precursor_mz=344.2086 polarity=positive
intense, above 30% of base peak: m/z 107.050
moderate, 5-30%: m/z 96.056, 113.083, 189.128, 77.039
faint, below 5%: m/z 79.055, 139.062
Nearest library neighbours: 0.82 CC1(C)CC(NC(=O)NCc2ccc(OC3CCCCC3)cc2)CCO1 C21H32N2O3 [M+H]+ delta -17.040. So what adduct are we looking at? [M+H]+. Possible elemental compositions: C10H27ClFN9O (+0.6 ppm), C18H25N5O2 (+1.5 ppm), C16H24F3N5 (+8.6 ppm), C13H23F2N9 (-9.1 ppm), C10H26FN7O5 (+9.8 ppm); 29 CHNOPSFCl formulas within 10 ppm. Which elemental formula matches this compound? C18H25N5O2. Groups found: urea; benzene ring. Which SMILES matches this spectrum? CC(NC(=O)NCc1ccc(OC2CCCCC2)cc1)c1nc[nH]n1. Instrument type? Bruker timsTOF Pro 2. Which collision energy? 20/40/60 eV combined. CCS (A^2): 191.1.
